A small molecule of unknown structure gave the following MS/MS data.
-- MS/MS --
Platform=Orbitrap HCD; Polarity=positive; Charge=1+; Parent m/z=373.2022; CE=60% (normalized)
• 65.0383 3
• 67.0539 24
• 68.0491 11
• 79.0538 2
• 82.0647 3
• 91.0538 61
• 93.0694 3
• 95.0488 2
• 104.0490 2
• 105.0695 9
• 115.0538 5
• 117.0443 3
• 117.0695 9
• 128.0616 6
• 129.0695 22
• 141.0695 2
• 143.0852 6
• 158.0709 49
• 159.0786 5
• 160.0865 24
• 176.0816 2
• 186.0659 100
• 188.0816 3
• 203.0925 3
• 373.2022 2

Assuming [M+H]+, subtracting the adduct gives 373.2022 - 1.0073 = 372.1949 Da for the neutral.
Candidates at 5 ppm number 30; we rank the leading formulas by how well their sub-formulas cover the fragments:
C23H24N4O -0.2 ppm, 100%
C20H25FN4O2 -3.3 ppm, 100%
C15H26ClFN8 -1.0 ppm, 85%
C13H22F2N10O +0.8 ppm, 72%
Tie-break: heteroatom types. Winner C23H24N4O (-0.2 ppm, RDBE 14); runner-up C20H25FN4O2 needs more element kinds.
Fragments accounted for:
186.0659 C10H8N3O+, loss of C13H17N
160.0865 C9H10N3+, loss of C14H15NO
158.0709 C9H8N3+, loss of C14H17NO
129.0695 C10H9+, loss of C13H16N4O
91.0538 C7H7+, loss of C16H18N4O; benzyl/tropylium
68.0491 C4H6N+, loss of C19H19N3O
67.0539 C5H7+, loss of C18H18N4O
Here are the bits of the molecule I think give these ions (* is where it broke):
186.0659 *C(=O)c1ccc(-c2n[nH]c(C)n2)cc1
160.0865 *c1ccc(-c2n[nH]c(C)n2)cc1
158.0709 *c1ccc(-c2n[nH]c(C)n2)cc1
91.0538 *C(*)c1ccccc1
It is (1R,3R,5S)-8-[4-(5-methyl-4H-1,2,4-triazol-3-yl)benzoyl]-3-phenyl-8-azabicyclo[3.2.1]octane, C23H24N4O; SMILES string Cc1nc(-c2ccc(C(=O)N3C4CCC3CC(c3ccccc3)C4)cc2)n[nH]1.
